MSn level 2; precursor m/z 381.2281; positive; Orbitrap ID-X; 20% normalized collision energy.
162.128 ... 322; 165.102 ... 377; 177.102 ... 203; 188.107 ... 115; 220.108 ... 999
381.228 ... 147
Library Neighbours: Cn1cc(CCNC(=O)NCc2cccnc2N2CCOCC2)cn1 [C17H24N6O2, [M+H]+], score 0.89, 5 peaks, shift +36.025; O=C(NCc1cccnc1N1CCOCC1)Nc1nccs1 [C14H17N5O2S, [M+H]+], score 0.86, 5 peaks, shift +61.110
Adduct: [M+H]+
Candidate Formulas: C22H28N4O2 (-1.1 ppm), C17H29ClN8 (+1.2 ppm), C13H30FN8O2P (-1.4 ppm), C19H34F2O3S (+3.0 ppm); 21 CHNOPSFCl formulas within 5 ppm
Formula: C22H28N4O2
Fragments: 220.108 C11H14N3O2+; 165.102 C9H13N2O+; 162.128 C11H16N+
Smiles: C1CN(c2ncccc2CNC(=O)N2CCCC2Cc2ccccc2)CCO1
